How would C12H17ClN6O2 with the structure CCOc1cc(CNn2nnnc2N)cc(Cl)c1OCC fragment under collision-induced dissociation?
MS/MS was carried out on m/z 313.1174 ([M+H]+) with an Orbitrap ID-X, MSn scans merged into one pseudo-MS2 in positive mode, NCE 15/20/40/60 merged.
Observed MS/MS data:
(53.002, 329),(65.039, 179),(75.023, 105),(121.028, 68),(157.005, 1000),(171.008, 61),(185.036, 668) "C9H10ClO2+",(213.068, 419) "C11H14ClO2+"
